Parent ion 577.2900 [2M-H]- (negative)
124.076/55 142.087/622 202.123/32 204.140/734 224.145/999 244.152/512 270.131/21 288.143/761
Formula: C14H21F2NO3
Name: 1-(4,4-difluorocyclohexanecarbonyl)-3-methylpiperidine-2-carboxylic acid
Smiles: CC1CCCN(C(=O)C2CCC(F)(F)CC2)C1C(=O)O
Instrument: Bruker timsTOF Pro 2
Collision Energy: 60 eV
Ccs: 229.8
